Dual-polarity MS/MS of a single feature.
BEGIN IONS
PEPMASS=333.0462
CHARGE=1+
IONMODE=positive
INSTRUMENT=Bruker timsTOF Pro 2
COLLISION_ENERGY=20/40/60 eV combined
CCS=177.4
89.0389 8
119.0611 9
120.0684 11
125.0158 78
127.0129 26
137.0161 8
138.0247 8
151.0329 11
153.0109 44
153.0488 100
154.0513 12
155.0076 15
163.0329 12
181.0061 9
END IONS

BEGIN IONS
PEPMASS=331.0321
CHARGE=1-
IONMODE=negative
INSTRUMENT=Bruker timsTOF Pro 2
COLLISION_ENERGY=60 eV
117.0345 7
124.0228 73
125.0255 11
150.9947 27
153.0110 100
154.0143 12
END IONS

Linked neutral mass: 332.0389 from 333.0462 as [M+H]+, 332.0394 from 331.0321 as [M-H]-
1. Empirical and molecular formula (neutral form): C16H13ClN2O2S
2. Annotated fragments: from the [M+H]+ precursor, 163.0329 C8H7N2S+, 153.0488 C7H9N2S+, 153.0109 C8H6ClO+, 151.0329 C7H7N2S+, 125.0158 C7H6Cl+
3. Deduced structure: c1(C)sc(NC(=O)C2Cc3cc(Cl)ccc3O2)c(C#N)c1C
